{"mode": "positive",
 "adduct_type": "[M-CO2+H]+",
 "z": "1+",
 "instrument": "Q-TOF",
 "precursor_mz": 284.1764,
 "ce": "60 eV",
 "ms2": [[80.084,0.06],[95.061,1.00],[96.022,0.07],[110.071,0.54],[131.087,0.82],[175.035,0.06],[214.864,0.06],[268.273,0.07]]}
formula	C18H21N3O3
smiles	Cn1nccc1C(NC(=O)CC1CCCc2ccccc21)C(=O)O
